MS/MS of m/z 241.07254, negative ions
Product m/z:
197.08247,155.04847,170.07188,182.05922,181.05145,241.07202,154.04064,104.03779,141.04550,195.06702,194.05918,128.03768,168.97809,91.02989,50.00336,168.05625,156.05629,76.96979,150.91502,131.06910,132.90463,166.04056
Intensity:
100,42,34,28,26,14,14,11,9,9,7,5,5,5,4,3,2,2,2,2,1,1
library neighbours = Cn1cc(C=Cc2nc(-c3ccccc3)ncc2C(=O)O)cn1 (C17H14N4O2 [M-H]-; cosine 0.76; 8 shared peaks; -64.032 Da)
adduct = [M-H]-
neutral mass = 242.0804
candidate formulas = C12H18OS2 (-0.4 ppm), C8H15FO7 (-1.5 ppm), C12H10N4O2 (-2.3 ppm); 8 CHNOPSFCl formulas within 5 ppm
formula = C12H10N4O2
fragments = 197.08247 C11H9N4-; 195.06702 C11H7N4-; 194.05918 C11H6N4-; 182.05922 C10H6N4-; 181.05145 C10H5N4-
groups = carboxylic acid; pyridine; imidazole; pyrazole
smiles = Cn1cc(-c2cn3ccc(C(=O)O)cc3n2)cn1
instrument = Orbitrap ID-X, MSn scans merged into one pseudo-MS2
collision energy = merged NCE 20/30/40/60
